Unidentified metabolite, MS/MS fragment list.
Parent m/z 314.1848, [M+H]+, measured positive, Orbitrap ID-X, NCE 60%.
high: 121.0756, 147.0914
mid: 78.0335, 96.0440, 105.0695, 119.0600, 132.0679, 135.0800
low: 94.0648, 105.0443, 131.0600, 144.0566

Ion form [M+H]+; neutral M computed as 314.1848 - 1.0073 = 313.1775.
Got 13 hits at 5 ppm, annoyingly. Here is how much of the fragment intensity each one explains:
C11H20FN9O +0.1 ppm, 100%
C16H22F3N3 +3.0 ppm, 87%
C14H19N9 +3.8 ppm, 87%
C18H23N3O2 -4.8 ppm, 100%
Coverage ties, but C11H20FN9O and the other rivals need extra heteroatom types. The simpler C18H23N3O2 is right (-4.8 ppm; RDBE 9).
Product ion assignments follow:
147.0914 C9H11N2+, loss of C9H13NO2
135.0800 C9H11O+, loss of C9H13N3O
132.0679 C8H8N2+, loss of C10H16NO2
121.0756 C7H9N2+, loss of C11H15NO2
119.0600 C7H7N2+, loss of C11H17NO2
Which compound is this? 1-(4-METHOXYPHENYL)-2-[4-(PYRIDIN-2-YL)PIPERAZIN-1-YL]ETHAN-1-OL, C18H23N3O2, SMILES COc1ccc(C(O)CN2CCN(c3ccccn3)CC2)cc1.
